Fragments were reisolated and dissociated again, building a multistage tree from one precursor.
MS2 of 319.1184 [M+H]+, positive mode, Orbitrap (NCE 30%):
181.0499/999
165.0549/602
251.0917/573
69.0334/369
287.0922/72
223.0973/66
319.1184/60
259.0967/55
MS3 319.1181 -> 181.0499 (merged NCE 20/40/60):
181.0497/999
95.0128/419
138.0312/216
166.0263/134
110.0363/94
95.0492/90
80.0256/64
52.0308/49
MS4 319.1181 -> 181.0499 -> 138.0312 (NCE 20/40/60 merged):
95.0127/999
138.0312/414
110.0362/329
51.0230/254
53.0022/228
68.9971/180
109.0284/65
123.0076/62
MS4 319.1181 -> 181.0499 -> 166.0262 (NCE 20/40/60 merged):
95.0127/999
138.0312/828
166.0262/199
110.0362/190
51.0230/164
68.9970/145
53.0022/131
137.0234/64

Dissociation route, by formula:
C17H19O6+ -(C8H10O2)-> C9H9O4+ -(C2H3O)-> C7H6O3+
C17H19O6+ -(C8H10O2)-> C9H9O4+ -(CH3)-> C8H6O4+
Give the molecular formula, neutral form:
C17H18O6
Give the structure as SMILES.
COC1=CC(=O)CC(C)C12Oc1cc(OC)cc(OC)c1C2=O
Give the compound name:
Dechlorogriseofulvin
